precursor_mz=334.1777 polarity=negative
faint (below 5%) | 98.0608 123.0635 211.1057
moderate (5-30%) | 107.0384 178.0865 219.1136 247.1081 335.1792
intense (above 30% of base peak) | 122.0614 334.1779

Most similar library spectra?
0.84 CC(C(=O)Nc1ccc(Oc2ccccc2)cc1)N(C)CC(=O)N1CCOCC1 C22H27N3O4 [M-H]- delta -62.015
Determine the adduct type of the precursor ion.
[M-H]-
Neutral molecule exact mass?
335.1845
Elemental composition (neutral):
C17H25N3O4
Formula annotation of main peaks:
247.1081 C13H15N2O3-, 219.1136 C12H15N2O2-, 178.0865 C10H12NO2-, 122.0614 C7H8NO-, 107.0384 C6H5NO-
Double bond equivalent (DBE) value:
7
Write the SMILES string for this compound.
COc1cccc(NC(=O)C(C)N(C)CC(=O)N2CCOCC2)c1
MS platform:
Bruker timsTOF Pro 2
Energy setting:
20 eV
CCS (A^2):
182.5
